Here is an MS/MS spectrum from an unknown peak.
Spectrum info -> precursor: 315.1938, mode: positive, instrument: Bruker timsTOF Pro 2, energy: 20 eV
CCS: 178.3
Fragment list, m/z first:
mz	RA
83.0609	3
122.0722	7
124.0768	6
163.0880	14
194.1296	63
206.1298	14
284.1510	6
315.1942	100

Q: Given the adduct [M+H]+, what is the neutral mass? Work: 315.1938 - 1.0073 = 314.1865 Da.
Within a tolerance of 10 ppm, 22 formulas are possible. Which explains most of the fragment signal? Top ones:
C13H23FN6O2 -0.4 ppm, 100%
C14H27N4O2P -2.0 ppm, 100%
C15H27ClN4O -2.6 ppm, 100%
C16H22N6O +3.2 ppm, 100%
Coverage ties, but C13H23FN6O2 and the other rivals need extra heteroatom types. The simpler C16H22N6O is right (+3.2 ppm; RDBE 9).
Taking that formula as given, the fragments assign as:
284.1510 C15H18N5O+, loss of methylamine (CH5N)
206.1298 C11H16N3O+, loss of C5H7N3
194.1296 C10H16N3O+, loss of C6H7N3
163.0880 C9H11N2O+, loss of C7H12N4
122.0722 C6H8N3+, loss of C10H15N3O
Fragmentation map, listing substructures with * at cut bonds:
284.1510 *C(=O)CCC(CNc1ccnc(C)n1)C(*)c1nccn1C
206.1298 *CC1CCC(=O)N(C)C1c1nccn1C
194.1296 *C1CCC(=O)N(C)C1c1nccn1C
122.0722 *CNc1ccnc(C)n1
The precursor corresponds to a C16H22N6O species with structure Cc1nccc(NCC2CCC(=O)N(C)C2c2nccn2C)n1.
